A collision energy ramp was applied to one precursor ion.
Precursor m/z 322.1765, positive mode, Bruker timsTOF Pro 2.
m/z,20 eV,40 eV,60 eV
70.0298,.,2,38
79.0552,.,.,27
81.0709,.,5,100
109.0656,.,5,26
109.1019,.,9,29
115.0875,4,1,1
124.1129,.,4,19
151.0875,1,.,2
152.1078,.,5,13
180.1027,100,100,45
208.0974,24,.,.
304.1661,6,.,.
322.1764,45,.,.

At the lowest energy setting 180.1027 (C10H14NO2+) is the base peak; at the highest, 81.0709 (C6H9+) is.
What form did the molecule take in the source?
[M+H]+
Formula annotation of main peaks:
208.0974 C11H14NO3+; 180.1027 C10H14NO2+; 152.1078 C9H14NO+; 124.1129 C8H14N+; 109.0656 C7H9O+; 81.0709 C6H9+; 79.0552 C6H7+; 70.0298 C3H4NO+
Predicted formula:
C16H23N3O4
Molecular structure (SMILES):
CC(C(=O)NC1CCCNC1=O)N1C(=O)C2CCCCC2C1=O
